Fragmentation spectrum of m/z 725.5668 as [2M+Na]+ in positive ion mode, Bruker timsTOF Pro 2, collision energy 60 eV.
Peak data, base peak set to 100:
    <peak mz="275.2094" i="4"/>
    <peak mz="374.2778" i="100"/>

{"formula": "C20H37N3O2", "groups": "amide, urea, piperidine, long alkyl chain", "name": "3-[(cyclooctylcarbamoyl)methyl]-N-(2-methylpropyl)piperidine-1-carboxamide", "smiles": "CC(C)CNC(=O)N1CCCC(CC(=O)NC2CCCCCCC2)C1"}
